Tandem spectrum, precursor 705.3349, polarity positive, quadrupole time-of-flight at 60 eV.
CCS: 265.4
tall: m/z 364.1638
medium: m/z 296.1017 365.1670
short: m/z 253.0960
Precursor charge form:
[2M+Na]+
Deduce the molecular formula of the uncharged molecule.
C19H23N3O3
Functional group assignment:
amide, pyridine
Resolved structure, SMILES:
c1ccnc(N(C(=O)c2coc(C3CCOCC3)n2)C2CCCC2)c1
